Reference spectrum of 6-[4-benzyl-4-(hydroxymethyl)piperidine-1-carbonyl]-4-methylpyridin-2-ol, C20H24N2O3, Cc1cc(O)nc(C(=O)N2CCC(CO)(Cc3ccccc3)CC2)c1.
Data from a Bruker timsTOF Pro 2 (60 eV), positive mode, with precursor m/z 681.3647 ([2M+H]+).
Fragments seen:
91.0549 79
108.0452 156
136.0397 221
165.0664 147
171.1172 62
188.1437 999
323.1763 72
341.1869 784
CCS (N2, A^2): 265.9
